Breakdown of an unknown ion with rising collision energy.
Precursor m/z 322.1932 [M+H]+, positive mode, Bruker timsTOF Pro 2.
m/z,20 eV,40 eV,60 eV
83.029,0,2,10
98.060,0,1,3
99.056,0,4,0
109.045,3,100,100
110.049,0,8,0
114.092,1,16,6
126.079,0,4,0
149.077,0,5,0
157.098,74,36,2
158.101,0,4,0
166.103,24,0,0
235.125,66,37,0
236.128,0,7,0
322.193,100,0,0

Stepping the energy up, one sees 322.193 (C17H25FN3O2+) lose its lead to 109.045 (C7H6F+).
Q: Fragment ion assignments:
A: 235.125 C13H16FN2O+, 166.103 C10H13FN+, 157.098 C7H13N2O2+, 114.092 C6H12NO+, 109.045 C7H6F+
Q: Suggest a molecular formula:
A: C17H24FN3O2
Q: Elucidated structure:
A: c1(F)ccccc1CN(C(=O)NCCN1CCOCC1)C1CC1
Q: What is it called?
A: 3-cyclopropyl-3-[(2-fluorophenyl)methyl]-1-[2-(morpholin-4-yl)ethyl]urea
